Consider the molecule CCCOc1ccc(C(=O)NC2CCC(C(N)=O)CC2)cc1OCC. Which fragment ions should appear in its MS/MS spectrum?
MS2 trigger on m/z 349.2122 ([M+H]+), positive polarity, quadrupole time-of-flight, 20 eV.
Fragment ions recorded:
High (> 30 %):
349.2125, 126.0922, 207.1023
Mid (5–30 %):
304.1908, 224.1285, 332.1842, 139.0765
Low (≤ 5 %):
111.0452, 181.1233, 83.0857
